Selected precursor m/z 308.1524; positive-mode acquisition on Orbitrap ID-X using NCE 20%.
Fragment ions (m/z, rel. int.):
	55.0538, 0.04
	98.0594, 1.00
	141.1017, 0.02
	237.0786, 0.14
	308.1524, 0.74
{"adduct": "[M+H]+", "candidate_formulas": "C16H22ClN3O (-0.1 ppm), C15H22N3O2P (+0.5 ppm), C14H18FN5O2 (+2.2 ppm); 11 CHNOPSFCl formulas within 5 ppm", "formula": "C16H22ClN3O", "neutral_losses": "C4H9N (pyrrolidine) to 237.0786", "smiles": "Cc1ccc(Cl)cc1N1CCN(C(=O)N2CCCC2)CC1"}
